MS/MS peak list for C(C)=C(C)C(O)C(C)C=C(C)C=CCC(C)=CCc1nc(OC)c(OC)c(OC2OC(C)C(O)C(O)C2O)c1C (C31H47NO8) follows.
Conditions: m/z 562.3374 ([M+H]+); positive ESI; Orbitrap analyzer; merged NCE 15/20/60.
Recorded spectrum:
67.054   0.06 C5H7+ | 85.065   0.26 C5H9O+ | 95.085   0.11 C7H11+ | 168.066   0.16 C8H10NO3+ | 182.082   0.29 C9H12NO3+ | 208.097   0.18 C11H14NO3+ | 398.269   0.72 C25H36NO3+ | 416.280   1.00 C25H38NO4+
